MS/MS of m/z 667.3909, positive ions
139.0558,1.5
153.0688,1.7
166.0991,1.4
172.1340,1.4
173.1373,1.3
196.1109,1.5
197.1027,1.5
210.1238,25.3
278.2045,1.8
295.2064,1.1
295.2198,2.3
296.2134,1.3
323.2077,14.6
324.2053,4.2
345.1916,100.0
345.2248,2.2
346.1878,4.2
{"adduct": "[2M+Na]+", "formula": "C16H26N4O3", "smiles": "COCCn1ccc(C(=O)N2CCCNC(=O)C2CC(C)C)n1", "instrument": "Bruker timsTOF Pro 2", "collision_energy": "60 eV", "ccs": "259.1"}
